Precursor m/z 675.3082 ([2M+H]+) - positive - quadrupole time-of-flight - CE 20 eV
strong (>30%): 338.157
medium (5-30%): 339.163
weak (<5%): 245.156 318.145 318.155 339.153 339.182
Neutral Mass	337.1489
Formula	C18H21F2NO3
Groups	carboxylic acid, amide, benzene ring, pyrrolidine
Smiles	O=C(C1CCC(F)(F)CC1)N1CCC(C(=O)O)(c2ccccc2)C1
